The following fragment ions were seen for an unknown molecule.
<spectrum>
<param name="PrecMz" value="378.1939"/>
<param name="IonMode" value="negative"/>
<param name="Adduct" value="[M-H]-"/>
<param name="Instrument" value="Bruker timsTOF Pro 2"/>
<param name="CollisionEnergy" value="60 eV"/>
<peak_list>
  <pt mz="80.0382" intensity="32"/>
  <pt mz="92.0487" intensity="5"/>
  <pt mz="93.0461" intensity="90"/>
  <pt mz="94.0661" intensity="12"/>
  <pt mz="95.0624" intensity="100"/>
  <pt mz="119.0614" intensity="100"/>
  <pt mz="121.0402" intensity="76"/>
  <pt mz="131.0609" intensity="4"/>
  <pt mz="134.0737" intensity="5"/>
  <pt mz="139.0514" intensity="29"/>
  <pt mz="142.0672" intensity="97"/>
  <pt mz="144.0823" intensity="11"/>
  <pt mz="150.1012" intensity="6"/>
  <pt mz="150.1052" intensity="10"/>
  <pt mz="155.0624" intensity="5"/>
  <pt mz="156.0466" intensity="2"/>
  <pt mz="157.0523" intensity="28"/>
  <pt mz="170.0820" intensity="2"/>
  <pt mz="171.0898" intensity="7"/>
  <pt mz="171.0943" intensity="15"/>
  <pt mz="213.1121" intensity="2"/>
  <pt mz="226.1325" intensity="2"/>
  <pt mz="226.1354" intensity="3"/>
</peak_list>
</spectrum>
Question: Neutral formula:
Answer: C21H25N5O2
Question: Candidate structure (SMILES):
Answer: Cc1nn(-c2ccccc2)c(C)c1C1COCCN1C(=O)CCc1ncc[nH]1
